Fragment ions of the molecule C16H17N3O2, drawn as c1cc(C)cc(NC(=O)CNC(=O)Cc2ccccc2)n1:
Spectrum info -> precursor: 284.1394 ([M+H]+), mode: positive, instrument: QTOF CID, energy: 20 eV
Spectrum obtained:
> mz[284.140]=24 [C16H18N3O2+]
> mz[266.129]=26 [C16H16N3O+]
> mz[176.071]=7 [C10H10NO2+]
> mz[166.098]=11 [C8H12N3O+]
> mz[149.072]=9 [C8H9N2O+]
> mz[148.076]=10 [C9H10NO+]
> mz[120.081]=6 [C8H10N+]
> mz[109.076]=100 [C6H9N2+]
> mz[91.054]=3 [C7H7+]
Collision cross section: 169.2
